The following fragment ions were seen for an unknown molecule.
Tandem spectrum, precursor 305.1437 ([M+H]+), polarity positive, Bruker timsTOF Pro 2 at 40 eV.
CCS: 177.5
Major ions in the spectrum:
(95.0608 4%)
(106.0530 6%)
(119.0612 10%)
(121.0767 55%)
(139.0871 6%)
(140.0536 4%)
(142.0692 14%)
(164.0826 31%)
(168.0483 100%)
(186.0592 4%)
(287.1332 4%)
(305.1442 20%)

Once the [M+H]+ adduct is accounted for, M = 305.1437 - 1.0073 = 304.1364 Da.
Accurate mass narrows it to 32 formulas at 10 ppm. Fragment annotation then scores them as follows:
C12H21FN4O2S -1.6 ppm, 98%
C15H20N4OS +2.1 ppm, 98%
C13H25N2O2PS -3.3 ppm, 85%
C12H18F2N4O3 +5.7 ppm, 91%
Equal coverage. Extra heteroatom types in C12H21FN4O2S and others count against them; C15H20N4OS stands (+2.1 ppm, RDBE 8).
The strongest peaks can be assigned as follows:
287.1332 C15H19N4S+, loss of water (H2O)
168.0483 C8H10NOS+, loss of C7H11N3
164.0826 C8H10N3O+, loss of C7H11NS
142.0692 C7H12NS+, loss of C8H9N3O
140.0536 C7H10NS+, loss of C8H11N3O
121.0767 C7H9N2+, loss of C8H12N2OS
119.0612 C7H7N2+, loss of C8H14N2OS
106.0530 C6H6N2+, loss of C9H15N2OS
95.0608 C5H7N2+, loss of C10H14N2OS
Solution: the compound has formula C15H20N4OS and SMILES CC(C)Cc1nc(C(=O)NC2CCc3nccn3C2)cs1.
